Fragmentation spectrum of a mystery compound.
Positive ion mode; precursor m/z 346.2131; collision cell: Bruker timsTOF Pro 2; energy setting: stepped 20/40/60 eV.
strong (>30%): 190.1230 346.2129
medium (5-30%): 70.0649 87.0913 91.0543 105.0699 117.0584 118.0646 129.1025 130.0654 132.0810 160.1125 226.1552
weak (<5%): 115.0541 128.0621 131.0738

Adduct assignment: [M+H]+. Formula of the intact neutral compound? C19H27N3O3. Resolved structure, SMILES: C(C)(=O)N1CCN(C(=O)CN2CC(c3ccccc3)OCC2C)CC1.
